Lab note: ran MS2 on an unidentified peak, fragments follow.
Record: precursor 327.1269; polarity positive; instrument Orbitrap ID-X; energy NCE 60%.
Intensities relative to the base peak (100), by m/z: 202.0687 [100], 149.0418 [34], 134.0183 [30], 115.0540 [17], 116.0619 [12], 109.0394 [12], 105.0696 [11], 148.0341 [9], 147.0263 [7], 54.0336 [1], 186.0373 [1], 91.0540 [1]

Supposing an [M+H]+ ion, M works out to 327.1269 - 1.0073 = 326.1196 Da.
Mass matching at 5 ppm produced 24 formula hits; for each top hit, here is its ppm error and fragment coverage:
C17H18N4OS -1.6 ppm, 100%
C11H17F3N4O4 -1.7 ppm, 62%
C9H20ClFN8S -2.4 ppm, 70%
C16H22O5S +2.5 ppm, 52%
C10H15FN10S +3.2 ppm, 95%
For C17H18N4OS, m/z 109.0394 corresponds to C5H5N2O+; C10H15FN10S offers no such fragment.
Top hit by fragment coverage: C17H18N4OS [-1.6 ppm, RDBE 11]
Here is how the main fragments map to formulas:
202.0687 C12H12NS+, loss of C5H7N3O
109.0394 C5H5N2O+, loss of C12H14N2S
Suggested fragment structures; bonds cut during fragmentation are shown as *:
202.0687 *CCc1nc(-c2ccccc2)c(C)s1
109.0394 *C(=O)c1ccnn1C
Solution: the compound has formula C17H18N4OS and SMILES Cc1sc(CCNC(=O)c2ccnn2C)nc1-c1ccccc1.
